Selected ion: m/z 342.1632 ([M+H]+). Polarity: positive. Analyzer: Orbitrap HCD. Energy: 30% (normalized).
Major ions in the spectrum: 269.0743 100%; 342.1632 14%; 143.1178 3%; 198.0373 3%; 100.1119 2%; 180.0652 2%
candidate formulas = C19H23N3OS (-0.8 ppm), C11H27N5O3S2 (+1.1 ppm), C14H26F2NO4P (-2.4 ppm), C13H26Cl2FN5 (+2.9 ppm), C11H22ClF2N7O (+4.9 ppm); 20 CHNOPSFCl formulas within 5 ppm
formula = C19H23N3OS
smiles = CCN(CC)CCNC(=O)N1c2ccccc2Sc2ccccc21
name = N-[2-(diethylamino)ethyl]-10H-phenothiazine-10-carboxamide
